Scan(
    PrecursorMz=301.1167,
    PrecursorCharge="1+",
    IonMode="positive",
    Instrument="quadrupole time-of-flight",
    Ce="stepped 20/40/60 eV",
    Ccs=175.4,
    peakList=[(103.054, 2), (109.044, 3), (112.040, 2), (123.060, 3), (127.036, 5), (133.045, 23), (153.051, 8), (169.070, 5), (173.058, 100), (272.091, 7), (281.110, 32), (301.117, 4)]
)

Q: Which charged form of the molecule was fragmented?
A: [M+H]+
Q: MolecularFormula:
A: C14H15F3N2O2
Q: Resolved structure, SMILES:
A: Cc1cc(C(F)(F)F)ccc1CNC(=O)C1CNC(=O)C1
Q: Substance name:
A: N-{[2-methyl-4-(trifluoromethyl)phenyl]methyl}-5-oxopyrrolidine-3-carboxamide
